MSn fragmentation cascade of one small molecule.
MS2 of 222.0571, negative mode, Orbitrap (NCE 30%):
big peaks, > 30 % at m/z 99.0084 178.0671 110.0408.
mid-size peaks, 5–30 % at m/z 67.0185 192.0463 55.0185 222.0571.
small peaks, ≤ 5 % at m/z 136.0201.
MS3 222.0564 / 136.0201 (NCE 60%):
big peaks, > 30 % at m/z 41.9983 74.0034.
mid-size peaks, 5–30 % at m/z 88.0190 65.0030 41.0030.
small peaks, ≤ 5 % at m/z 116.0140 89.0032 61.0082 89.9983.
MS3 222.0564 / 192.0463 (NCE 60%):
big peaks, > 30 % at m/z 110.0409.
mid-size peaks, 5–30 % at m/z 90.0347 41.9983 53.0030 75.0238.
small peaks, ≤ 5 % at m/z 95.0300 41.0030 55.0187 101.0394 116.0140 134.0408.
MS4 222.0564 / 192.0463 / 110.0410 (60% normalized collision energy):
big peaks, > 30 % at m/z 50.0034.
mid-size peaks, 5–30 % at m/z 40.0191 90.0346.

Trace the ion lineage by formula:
C11H9FNO3-, minus C4H6O2 gives C7H3FNO-
C11H9FNO3-, minus CH2O gives C10H7FNO2-, minus C4H2O2 gives C6H5FN-
Which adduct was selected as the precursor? [M-H]-
Predicted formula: C11H10FNO3
Write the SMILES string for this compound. C1C(=O)N(c2cccc(F)c2)CC1C(=O)O
